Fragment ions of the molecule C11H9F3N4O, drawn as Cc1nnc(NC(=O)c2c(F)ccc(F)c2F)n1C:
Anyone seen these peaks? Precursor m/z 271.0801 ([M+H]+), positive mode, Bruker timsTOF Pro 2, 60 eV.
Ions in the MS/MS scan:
81.0139 : 58% / 131.0109 : 100% [C6H2F3+] / 159.0059 : 31% [C7H2F3O+] / 159.0171 : 13%
